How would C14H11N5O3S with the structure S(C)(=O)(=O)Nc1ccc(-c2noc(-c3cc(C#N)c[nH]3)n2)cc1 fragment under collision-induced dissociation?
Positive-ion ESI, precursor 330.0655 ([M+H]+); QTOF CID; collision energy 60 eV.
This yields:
ABUNDANT [above 30% of base peak]: 91.030 [C5H3N2+] 91.043 [C6H5N+] 106.053 119.025 [C6H3N2O+] 133.064
LESS ABUNDANT [5-30%]: 64.018 [C4H2N+] 105.044 109.051
